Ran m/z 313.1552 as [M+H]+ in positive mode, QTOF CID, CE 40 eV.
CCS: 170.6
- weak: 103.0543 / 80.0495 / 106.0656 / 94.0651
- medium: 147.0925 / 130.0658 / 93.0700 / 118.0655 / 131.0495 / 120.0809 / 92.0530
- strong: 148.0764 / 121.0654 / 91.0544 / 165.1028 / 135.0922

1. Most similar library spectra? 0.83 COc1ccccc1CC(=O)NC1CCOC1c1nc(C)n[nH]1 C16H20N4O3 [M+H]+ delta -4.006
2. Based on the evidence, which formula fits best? C18H20N2O3
3. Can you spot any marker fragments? 91.0544 = benzyl/tropylium
4. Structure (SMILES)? COc1ccccc1CC(=O)NC1CCOC1c1cccnc1
